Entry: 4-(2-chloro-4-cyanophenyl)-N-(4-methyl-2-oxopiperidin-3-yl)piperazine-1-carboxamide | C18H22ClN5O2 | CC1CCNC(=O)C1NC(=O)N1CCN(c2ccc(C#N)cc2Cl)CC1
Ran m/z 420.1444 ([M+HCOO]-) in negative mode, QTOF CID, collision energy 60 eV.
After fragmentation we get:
115.031 <0.20>
116.034 <0.10>
125.072 <0.23>
151.001 <0.18>
151.007 <1.00>
153.068 <0.30>
164.016 <0.07>
220.064 <0.16>
221.068 <0.13>
Collision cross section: 214.5
